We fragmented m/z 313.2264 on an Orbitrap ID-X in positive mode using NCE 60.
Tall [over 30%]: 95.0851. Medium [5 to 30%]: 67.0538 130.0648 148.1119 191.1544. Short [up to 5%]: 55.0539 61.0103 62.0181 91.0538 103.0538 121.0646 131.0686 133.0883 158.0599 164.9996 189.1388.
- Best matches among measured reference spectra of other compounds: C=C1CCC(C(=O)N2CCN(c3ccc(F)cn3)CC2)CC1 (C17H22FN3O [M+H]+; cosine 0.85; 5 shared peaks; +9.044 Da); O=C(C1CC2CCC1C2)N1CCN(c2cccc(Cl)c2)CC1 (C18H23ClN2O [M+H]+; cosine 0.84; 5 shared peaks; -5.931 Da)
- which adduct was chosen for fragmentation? [M+H]+
- What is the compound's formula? C20H28N2O
- Best-matching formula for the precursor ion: C20H29N2O+
- Can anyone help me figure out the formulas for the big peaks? 191.1544 C12H19N2+; 148.1119 C10H14N+; 130.0648 C9H8N+; 95.0851 C7H11+; 67.0538 C5H7+
- m/z 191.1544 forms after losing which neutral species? C8H10O
- Substructure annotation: amide, aniline nitrogen, benzene ring, piperazine
- Proposed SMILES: Cc1cccc(N2CCN(C(=O)C3CC4CCC3C4)CC2)c1C
- Chemical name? 1-(bicyclo[2.2.1]hept-2-ylcarbonyl)-4-(2,3-dimethylphenyl)piperazine
